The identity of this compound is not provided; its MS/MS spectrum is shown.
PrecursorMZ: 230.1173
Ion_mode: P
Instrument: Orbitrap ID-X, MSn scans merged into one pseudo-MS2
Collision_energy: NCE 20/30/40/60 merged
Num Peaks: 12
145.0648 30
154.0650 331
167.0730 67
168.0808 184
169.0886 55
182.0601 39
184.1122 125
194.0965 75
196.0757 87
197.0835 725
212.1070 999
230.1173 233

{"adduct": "[M+H]+", "formula": "C14H15NO2", "smiles": "Cc1ccc(-n2c(C)ccc2C)c(C(=O)O)c1"}
